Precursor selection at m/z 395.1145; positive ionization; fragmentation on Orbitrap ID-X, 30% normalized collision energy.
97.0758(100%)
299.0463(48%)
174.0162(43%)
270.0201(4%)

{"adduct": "[M+H]+", "formula": "C18H17F3N4OS", "smiles": "Cc1cc(C)n(C(CNC(=O)c2ccc(C(F)(F)F)nc2)c2ccsc2)n1"}
